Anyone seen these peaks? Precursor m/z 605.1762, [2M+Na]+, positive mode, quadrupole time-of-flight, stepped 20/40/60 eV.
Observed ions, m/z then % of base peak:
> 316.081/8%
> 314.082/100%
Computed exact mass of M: 291.0929
Which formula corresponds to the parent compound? C15H17NO3S
Parent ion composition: C30H34N2NaO6S2+
Top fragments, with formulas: 314.082 C15H17NNaO3S+
Calc. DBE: 8
